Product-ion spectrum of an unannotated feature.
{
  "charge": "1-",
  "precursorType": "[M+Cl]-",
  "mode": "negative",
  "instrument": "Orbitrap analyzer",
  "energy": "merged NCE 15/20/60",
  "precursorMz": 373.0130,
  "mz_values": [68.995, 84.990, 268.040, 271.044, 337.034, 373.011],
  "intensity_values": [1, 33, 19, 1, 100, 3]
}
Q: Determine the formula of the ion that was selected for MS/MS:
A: C16H10Cl2F3N2O-
Q: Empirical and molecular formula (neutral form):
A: C16H10ClF3N2O
Q: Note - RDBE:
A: 11
Q: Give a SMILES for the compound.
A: FC(F)(F)Oc1ccc(Nc2ccc3cccc(Cl)c3n2)cc1
